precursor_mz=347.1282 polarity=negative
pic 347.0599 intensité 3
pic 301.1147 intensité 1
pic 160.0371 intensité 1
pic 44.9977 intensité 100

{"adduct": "[M+HCOO]-", "formula": "C13H22N2O4S", "smiles": "CC(C)(C)OC(=O)N1CC(O)CC1C(=O)N1CCSC1", "instrument": "Orbitrap ID-X", "collision_energy": "NCE 15"}
